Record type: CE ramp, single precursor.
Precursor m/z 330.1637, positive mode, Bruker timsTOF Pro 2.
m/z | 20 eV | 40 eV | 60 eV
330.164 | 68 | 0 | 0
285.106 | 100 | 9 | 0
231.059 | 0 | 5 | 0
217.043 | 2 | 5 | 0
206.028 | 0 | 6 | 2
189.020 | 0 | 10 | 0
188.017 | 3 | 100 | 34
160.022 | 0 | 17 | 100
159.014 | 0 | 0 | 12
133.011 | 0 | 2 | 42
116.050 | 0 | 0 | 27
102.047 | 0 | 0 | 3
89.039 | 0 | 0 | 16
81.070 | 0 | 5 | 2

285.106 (C16H17N2OS+) dominates at low energy and 160.022 (C9H6NS+) at high energy.
{"adduct": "[M+H]+", "fragments": "285.106 C16H17N2OS+; 188.017 C10H6NOS+; 160.022 C9H6NS+; 159.014 C9H5NS+", "formula": "C18H23N3OS", "smiles": "N1(C(=O)c2nc(-c3ccccc3)cs2)CCCC(N(C)C)CC1"}
